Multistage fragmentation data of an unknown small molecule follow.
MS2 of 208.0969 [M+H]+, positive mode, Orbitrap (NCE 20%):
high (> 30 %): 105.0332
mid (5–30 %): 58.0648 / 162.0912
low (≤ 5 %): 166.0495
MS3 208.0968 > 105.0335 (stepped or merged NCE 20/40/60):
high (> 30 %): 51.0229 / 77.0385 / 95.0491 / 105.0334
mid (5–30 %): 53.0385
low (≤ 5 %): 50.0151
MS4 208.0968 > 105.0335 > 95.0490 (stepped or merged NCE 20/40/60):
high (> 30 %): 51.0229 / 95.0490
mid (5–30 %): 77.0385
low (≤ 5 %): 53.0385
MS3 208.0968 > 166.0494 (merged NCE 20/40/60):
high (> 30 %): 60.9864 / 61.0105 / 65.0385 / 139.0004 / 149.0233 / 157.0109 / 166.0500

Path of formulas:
C11H14NO3+ -(C4H9NO2)-> C7H5O+
C11H14NO3+ -(C3H6)-> C8H8NO3+
{"formula": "C11H13NO3", "smiles": "CC(C)(NC(=O)c1ccccc1)C(=O)O", "name": "N-benzoyl-2-methylalanine"}
